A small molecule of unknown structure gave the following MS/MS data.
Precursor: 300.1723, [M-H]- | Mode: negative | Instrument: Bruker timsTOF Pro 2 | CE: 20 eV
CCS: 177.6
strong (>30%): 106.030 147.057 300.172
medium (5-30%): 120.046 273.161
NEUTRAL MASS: 301.1790
PRECURSOR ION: C17H22N3O2-
FRAGMENTS: 273.161 C16H21N2O2-, 147.057 C8H7N2O-
NEUTRAL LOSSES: CHN (hydrogen cyanide) to 273.161
FORMULA: C17H23N3O2
RDBE: 8
GROUPS: amide, pyridine, long alkyl chain
SMILES: Cc1cc(C(=O)NC2CCCCCCC2)c2c(C)noc2n1
NAME: N-cyclooctyl-3,6-dimethyl-[1,2]oxazolo[5,4-b]pyridine-4-carboxamide
